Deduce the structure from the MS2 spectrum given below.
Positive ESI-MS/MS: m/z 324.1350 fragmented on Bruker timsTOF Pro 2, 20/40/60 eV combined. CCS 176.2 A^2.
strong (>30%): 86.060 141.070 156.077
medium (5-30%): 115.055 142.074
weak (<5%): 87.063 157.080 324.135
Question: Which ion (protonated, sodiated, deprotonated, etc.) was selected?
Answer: [M+H]+
Question: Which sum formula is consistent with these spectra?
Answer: C18H17N3O3
Question: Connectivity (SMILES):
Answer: O=C(Cc1ccc2ccccc2c1)N1CCOCC1c1ncon1
